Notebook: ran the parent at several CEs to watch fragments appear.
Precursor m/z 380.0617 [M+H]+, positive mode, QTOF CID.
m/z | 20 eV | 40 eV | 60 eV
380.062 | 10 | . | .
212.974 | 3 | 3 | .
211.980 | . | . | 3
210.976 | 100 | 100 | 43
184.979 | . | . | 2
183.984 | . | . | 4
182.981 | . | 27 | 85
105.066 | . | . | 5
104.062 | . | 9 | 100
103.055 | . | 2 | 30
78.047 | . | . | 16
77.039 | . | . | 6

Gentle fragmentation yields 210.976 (C9H8BrO+) as the main ion, while stronger fragmentation makes 104.062 (C8H8+) the main ion.
{"fragments": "210.976 C9H8BrO+, 182.981 C8H8Br+, 104.062 C8H8+, 103.055 C8H7+", "formula": "C16H18BrN3O3", "name": "(3R,5R)-1-(2-bromo-3,5-dimethylbenzoyl)-5-(3-methyl-1,2,4-oxadiazol-5-yl)pyrrolidin-3-ol", "smiles": "Cc1cc(C)c(Br)c(C(=O)N2CC(O)CC2c2nc(C)no2)c1"}
